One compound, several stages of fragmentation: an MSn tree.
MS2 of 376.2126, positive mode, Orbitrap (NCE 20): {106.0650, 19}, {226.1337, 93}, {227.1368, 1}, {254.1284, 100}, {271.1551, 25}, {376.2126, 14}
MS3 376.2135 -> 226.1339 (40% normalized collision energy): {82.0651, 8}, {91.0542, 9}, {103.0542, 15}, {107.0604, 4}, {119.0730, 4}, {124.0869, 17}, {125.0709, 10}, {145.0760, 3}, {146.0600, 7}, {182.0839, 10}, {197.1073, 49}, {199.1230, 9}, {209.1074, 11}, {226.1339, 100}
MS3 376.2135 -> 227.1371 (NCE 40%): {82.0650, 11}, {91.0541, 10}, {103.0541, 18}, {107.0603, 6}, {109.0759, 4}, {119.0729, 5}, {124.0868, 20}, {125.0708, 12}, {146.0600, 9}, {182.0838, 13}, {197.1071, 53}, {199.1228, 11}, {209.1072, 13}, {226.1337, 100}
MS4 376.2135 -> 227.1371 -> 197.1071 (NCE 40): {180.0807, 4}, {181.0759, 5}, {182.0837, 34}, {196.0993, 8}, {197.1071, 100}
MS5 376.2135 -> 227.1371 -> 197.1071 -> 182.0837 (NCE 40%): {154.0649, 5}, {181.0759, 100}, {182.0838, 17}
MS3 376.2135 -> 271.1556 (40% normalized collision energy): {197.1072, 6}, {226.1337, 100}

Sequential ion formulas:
C22H26N5O+ -(C8H10N2O)-> C14H16N3+
C22H26N5O+ -(C7H7N)-> C15H19N4O+
1. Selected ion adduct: [M+H]+
2. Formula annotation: C22H25N5O
3. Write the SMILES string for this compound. Cc1cc(C)nc(NC(Cc2ccccc2)C(=O)NCCc2ccncc2)n1
